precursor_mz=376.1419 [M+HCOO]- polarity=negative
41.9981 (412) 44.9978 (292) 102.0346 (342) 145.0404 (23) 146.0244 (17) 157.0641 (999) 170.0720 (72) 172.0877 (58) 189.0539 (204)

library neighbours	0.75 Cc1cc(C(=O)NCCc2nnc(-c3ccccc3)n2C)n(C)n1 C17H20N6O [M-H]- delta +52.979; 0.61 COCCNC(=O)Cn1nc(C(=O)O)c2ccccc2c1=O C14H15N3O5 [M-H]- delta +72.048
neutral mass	331.1433
formula	C19H17N5O
diagnostic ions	41.9981 = cyanate
smiles	Cn1c(CCNC(=O)c2cccc(C#N)c2)nnc1-c1ccccc1
instrument	Orbitrap ID-X
collision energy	60% (normalized)
